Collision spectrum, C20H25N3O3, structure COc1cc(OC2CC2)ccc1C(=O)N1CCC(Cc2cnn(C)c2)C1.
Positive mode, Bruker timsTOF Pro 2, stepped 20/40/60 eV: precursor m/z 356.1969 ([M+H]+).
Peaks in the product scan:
strong (>30%): 191.071 [C11H11O3+] 356.198 [C20H26N3O3+]
medium (5-30%): 103.055 [C8H7+] 135.082 [C9H11O+] 149.061 [C9H9O2+] 151.040 [C8H7O3+] 192.091
weak (<5%): 95.062 [C5H7N2+] 105.071 [C8H9+] 131.050 [C9H7O+] 163.076 [C10H11O2+]
